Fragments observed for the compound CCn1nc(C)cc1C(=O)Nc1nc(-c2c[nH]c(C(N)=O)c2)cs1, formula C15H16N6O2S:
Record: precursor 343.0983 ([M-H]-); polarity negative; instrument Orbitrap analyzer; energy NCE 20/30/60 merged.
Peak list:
high (>30%)	177.078 187.992 [C8H2N3OS-] 326.071 [C15H12N5O2S-] 343.098 [C15H15N6O2S-]
mid (5-30%)	81.045 [C4H5N2-] 149.046 190.007 [C8H4N3OS-] 215.987 [C9H2N3O2S-] 300.092 [C14H14N5OS-]
low (<5%)	41.998 [CNO-] 122.006 161.989 162.997 189.000 299.060 [C14H11N4O2S-]
